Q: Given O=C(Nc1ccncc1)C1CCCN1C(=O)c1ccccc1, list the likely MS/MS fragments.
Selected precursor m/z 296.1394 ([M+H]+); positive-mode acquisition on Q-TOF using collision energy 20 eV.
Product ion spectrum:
  95.0606|76 = C5H7N2+
  105.0339|25 = C7H5O+
  174.0921|100 = C11H12NO+
  202.0871|97 = C12H12NO2+
  296.1402|32 = C17H18N3O2+
Collision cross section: 173.5
